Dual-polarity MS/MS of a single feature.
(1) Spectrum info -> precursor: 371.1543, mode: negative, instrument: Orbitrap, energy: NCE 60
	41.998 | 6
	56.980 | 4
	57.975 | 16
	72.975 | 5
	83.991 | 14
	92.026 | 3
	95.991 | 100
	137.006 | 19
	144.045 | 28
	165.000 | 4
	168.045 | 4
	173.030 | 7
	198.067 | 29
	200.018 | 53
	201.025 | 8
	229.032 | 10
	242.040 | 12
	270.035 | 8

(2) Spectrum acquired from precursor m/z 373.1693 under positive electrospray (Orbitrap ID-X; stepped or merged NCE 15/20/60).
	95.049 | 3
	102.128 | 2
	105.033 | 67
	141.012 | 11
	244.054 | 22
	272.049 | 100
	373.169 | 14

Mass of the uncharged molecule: 372.1616 from 371.1543 as [M-H]-, 372.1620 from 373.1693 as [M+H]+.
FORMULA	C19H24N4O2S
FRAGMENTS	from the [M-H]- precursor, 270.035 C13H8N3O2S-; 242.040 C12H8N3OS-; 198.067 C11H8N3O-; 95.991 C4H2NS-; 41.998 CNO-
SMILES	CC(C)N(C(=O)CSc1ccc(NC(=O)c2ccccc2)nn1)C(C)C
